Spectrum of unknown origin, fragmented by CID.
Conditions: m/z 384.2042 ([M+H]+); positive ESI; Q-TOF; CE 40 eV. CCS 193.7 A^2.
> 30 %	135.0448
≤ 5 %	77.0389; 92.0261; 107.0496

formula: C20H25N5O3
smiles: COc1ccc(C(=O)Nc2c[nH]nc2C2CCCN(C(=O)NC3CC3)C2)cc1
name: N-cyclopropyl-3-[4-(4-methoxybenzamido)-1H-pyrazol-3-yl]piperidine-1-carboxamide
